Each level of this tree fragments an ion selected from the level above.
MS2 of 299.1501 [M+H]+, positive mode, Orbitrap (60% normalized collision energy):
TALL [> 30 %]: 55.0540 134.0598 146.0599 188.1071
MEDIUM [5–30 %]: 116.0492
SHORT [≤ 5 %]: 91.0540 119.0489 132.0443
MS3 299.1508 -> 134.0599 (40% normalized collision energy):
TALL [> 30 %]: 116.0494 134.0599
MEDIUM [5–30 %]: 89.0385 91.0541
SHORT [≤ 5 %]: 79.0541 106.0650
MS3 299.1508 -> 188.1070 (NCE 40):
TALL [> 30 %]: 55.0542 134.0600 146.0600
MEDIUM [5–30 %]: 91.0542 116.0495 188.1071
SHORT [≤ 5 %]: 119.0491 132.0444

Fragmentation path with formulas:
C16H19N4O2+ -(C8H11N3O)-> C8H8NO+
C16H19N4O2+ -(C4H5N3O)-> C12H14NO+
- From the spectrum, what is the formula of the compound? C16H18N4O2
- Propose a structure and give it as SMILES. CC(C)C(C(=O)Nc1cn[nH]c1)N1Cc2ccccc2C1=O
